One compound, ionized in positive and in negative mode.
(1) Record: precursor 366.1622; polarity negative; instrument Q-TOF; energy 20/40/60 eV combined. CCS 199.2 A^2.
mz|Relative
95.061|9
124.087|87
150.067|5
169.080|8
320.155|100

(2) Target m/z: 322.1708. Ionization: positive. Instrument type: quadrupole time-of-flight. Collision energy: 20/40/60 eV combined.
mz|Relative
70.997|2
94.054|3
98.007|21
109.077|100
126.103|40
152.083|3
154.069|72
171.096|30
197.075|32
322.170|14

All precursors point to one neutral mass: 321.1640 from 366.1622 as [M+HCOO]-, 321.1635 from 322.1708 as [M+H]+.
- Which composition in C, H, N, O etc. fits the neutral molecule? C15H23N5OS
- What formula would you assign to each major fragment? from the [M+HCOO]- precursor, 320.155 C15H22N5OS-; 169.080 C8H13N2S-; 150.067 C7H8N3O-; 124.087 C6H10N3-; 95.061 C5H7N2-
- What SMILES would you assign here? CCc1cc(CNC(=O)NCc2csc(C(C)(C)C)n2)[nH]n1
- What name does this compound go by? 1-[(2-tert-butyl-1,3-thiazol-4-yl)methyl]-3-[(3-ethyl-1H-pyrazol-5-yl)methyl]urea
